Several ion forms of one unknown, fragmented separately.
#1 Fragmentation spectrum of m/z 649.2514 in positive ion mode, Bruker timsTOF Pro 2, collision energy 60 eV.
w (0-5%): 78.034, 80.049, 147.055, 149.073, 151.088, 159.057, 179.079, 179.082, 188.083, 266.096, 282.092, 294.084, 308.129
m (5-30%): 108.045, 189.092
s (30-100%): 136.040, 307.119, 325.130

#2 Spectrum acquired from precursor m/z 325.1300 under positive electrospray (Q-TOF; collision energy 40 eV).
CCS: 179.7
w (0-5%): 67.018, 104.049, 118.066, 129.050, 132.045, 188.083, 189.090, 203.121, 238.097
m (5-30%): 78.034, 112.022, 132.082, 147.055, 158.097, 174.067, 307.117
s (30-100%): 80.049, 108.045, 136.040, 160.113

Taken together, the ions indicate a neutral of 324.1221 from 649.2514 as [2M+H]+, 324.1227 from 325.1300 as [M+H]+.
State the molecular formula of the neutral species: C17H16N4O3. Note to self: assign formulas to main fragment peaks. from the [M+H]+ precursor, 174.067 C9H8N3O+, 136.040 C7H6NO2+, 108.045 C6H6NO+, 80.049 C5H6N+, 78.034 C5H4N+. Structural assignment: CN(Cc1nc2ccccc2c(=O)[nH]1)C(=O)c1ccn(C)c(=O)c1.
